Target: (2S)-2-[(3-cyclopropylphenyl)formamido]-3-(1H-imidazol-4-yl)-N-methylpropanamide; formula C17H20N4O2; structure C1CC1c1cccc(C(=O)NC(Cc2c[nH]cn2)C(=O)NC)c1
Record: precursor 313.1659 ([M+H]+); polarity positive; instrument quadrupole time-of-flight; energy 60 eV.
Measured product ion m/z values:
over 30%: 91.0550; 115.0549; 145.0655. 5 to 30%: 117.0705. up to 5%: 89.0392; 95.0613.
Collision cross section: 183.4
